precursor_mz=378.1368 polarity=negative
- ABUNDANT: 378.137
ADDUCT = [M+Cl]-
CANDIDATE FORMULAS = C14H25N5O3S (-1.2 ppm), C22H21N3O (-3.1 ppm), C14H23ClFN7 (-3.9 ppm), C16H26ClF4N (-4.6 ppm); 20 CHNOPSFCl formulas within 5 ppm
FORMULA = C14H25N5O3S
INSTRUMENT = Orbitrap ID-X
COLLISION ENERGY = NCE 20
